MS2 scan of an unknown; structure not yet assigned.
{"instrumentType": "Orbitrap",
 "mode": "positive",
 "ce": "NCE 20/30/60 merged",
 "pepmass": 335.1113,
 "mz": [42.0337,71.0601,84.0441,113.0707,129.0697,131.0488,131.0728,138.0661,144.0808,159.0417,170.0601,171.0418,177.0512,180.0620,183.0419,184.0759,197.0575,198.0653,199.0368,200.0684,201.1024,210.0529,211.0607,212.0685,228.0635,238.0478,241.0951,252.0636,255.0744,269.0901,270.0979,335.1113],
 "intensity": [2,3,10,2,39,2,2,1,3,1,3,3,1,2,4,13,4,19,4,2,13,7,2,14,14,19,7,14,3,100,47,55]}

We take [M+H]+, so the intact neutral weighs 335.1113 - 1.0073 = 334.1040 Da.
Within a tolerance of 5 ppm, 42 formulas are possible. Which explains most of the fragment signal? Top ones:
C14H10N10O +0.4 ppm, 96%
C16H13F3N4O -0.4 ppm, 100%
C11H19N4O6P -0.6 ppm, 99%
C16H13F3N4O (-0.4 ppm, RDBE 11) gives the best fit to the product ions.
Here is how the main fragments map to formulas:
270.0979 C13H13F3N2O+, loss of C3HN2
269.0901 C13H12F3N2O+, loss of C3H2N2
252.0636 C13H9F3NO+, loss of C3H5N3
241.0951 C12H12F3N2+, loss of C4H2N2O
238.0478 C12H7F3NO+, loss of C4H7N3
210.0529 C11H7F3N+, loss of C5H7N3O
201.1024 C12H13N2O+, loss of C4HF3N2
199.0368 C10H6F3O+, loss of C6H8N4
184.0759 C12H10NO+, loss of C4H4F3N3
Fragment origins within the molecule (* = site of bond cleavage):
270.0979 *Oc1c(C(*)c2ccc(C(F)(F)F)cc2)c(C)nn1C
269.0901 *Oc1c(C(*)c2ccc(C(F)(F)F)cc2)c(C)nn1C
Taken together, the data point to BQU57 (C16H13F3N4O; C1(N)=C(C#N)C(c2ccc(C(F)(F)F)cc2)c2c(C)nn(C)c2O1).
